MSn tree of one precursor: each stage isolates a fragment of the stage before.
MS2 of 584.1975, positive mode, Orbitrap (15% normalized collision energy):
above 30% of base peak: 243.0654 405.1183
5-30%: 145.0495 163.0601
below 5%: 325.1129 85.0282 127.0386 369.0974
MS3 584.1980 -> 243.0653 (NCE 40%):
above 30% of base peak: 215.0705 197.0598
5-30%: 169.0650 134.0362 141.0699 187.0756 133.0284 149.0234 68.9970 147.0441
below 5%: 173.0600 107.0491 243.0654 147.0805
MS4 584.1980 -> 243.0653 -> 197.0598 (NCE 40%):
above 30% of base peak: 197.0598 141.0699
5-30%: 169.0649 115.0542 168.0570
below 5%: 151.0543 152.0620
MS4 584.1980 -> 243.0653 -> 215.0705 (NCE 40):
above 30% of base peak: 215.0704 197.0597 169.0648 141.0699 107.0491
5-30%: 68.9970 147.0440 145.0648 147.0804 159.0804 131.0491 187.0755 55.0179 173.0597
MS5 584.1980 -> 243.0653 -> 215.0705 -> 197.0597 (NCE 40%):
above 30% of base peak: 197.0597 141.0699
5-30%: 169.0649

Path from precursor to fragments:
C26H34NO14+ -(C12H23NO10)-> C14H11O4+ -(CH2O2)-> C13H9O2+
C26H34NO14+ -(C12H23NO10)-> C14H11O4+ -(CO)-> C13H11O3+ -(H2O)-> C13H9O2+
1. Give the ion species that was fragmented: [M+NH4]+
2. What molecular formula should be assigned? C26H30O14
3. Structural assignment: C(O)C1OC(Oc2ccc3cc(-c4cc(O)cc(OC5OC(CO)C(O)C(O)C5O)c4)oc3c2)C(O)C(O)C1O
4. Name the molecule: Mulberroside F
